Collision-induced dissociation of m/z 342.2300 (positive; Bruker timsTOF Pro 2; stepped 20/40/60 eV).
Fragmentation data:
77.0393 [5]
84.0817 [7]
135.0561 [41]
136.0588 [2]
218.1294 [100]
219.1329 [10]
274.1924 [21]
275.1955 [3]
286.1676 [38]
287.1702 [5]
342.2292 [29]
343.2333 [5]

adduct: [M+H]+
neutral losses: C4H8 (butene) to 286.1676
formula: C19H27N5O
groups: amide, pyrrolidine, pyrazole
smiles: CC(C)(C)n1nc(C2CC2)cc1C(=O)N1CCCC1Cn1cccn1
